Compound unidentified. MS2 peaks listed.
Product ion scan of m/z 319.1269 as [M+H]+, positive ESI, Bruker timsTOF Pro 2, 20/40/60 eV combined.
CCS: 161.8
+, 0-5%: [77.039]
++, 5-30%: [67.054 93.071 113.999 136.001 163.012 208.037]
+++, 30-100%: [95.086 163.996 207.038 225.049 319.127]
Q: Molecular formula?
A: C14H17F3N2O3
Q: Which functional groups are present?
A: amide; morpholine; trifluoromethyl
Q: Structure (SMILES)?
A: O=C(c1ncoc1C(F)(F)F)N1CCOC2(CCCCC2)C1
Q: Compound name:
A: 4-[5-(trifluoromethyl)-1,3-oxazole-4-carbonyl]-1-oxa-4-azaspiro[5.5]undecane
